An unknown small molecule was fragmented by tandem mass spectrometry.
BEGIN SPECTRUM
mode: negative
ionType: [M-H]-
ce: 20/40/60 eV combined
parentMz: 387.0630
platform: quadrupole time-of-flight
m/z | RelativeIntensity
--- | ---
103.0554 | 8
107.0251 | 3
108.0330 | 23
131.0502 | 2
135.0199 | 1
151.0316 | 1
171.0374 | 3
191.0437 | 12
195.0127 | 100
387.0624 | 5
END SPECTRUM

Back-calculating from [M-H]-, 387.0630 + 1.0073 yields a neutral mass of 388.0703 Da.
Accurate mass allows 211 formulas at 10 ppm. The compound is C16H15F3N2O4S (-0.5 ppm, 9 rings plus double bonds).
Observed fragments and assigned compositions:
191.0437 C7H6F3N2O-, loss of C9H8O3S
108.0330 C5H4N2O-, loss of C11H10F3O3S
Likely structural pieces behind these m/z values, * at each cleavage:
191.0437 *Nc1ccc(OCC(F)(F)F)nc1
108.0330 *Nc1ccc(O*)nc1
The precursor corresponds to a C16H15F3N2O4S species with structure CCS(=O)(=O)c1ccccc1C(=O)Nc1ccc(OCC(F)(F)F)nc1.
